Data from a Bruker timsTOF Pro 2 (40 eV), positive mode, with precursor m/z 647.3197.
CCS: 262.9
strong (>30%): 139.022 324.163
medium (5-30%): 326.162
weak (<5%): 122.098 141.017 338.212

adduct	[2M+H]+
formula	C17H25NO3S
smiles	CCOC1CC(O)C12CCN(C(=O)c1cc(C)sc1C)CC2
